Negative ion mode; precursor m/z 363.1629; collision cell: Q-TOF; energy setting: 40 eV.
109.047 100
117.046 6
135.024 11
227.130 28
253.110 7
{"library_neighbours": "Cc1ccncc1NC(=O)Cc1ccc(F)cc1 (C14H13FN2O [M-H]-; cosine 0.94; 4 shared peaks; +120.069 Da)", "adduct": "[M-H]-", "neutral_mass": "364.1699", "candidate_formulas": "C21H21FN4O (+0.7 ppm), C12H24F4N4O4 (-8.8 ppm), C10H27Cl2FN8O (+9.0 ppm); 67 CHNOPSFCl formulas within 10 ppm", "formula": "C21H21FN4O", "precursor_ion": "C21H20FN4O-", "fragments": "253.110 C14H13N4O-, 227.130 C13H15N4-, 117.046 C7H5N2-, 109.047 C7H6F-", "smiles": "O=C(Cc1ccc(F)cc1)Nc1ccc(-c2nnc3n2CCCCC3)cc1"}
